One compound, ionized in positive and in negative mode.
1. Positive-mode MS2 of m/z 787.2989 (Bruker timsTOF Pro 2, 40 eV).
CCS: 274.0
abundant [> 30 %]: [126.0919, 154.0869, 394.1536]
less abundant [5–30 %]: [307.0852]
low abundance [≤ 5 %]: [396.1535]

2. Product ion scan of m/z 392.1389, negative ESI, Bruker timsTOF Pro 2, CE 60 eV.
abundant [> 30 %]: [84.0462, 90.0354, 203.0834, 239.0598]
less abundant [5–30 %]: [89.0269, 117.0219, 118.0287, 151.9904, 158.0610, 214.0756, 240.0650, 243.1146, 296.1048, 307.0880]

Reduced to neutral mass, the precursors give 393.1458 from 787.2989 as [2M+H]+, 393.1462 from 392.1389 as [M-H]-.
1. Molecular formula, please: C19H24ClN3O4
2. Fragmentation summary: from the [2M+H]+ precursor, 394.1536 C19H25ClN3O4+, 307.0852 C15H16ClN2O3+, 154.0869 C8H12NO2+, 126.0919 C7H12NO+
3. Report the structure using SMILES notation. CCC(C(=O)Nc1ccc(C(=O)N2CCOCC2)c(Cl)c1)N1CCCC1=O
